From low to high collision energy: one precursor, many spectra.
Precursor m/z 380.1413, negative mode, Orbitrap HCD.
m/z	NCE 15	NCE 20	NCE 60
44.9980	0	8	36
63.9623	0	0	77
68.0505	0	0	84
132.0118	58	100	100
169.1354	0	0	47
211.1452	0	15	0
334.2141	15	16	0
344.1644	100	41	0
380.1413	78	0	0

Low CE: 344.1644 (C15H26N3O4S-) most intense. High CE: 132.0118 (C4H6NO2S-) most intense.
Adduct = [M+Cl]-
Fragments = 344.1644 C15H26N3O4S-, 211.1452 C11H19N2O2-, 169.1354 C9H17N2O-, 132.0118 C4H6NO2S-, 68.0505 C4H6N-, 63.9623 O2S-
Formula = C15H27N3O4S
Smiles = CC(C)N1C(=O)CN(C(=O)CC2(C)CCS(=O)(=O)N2)CC1(C)C
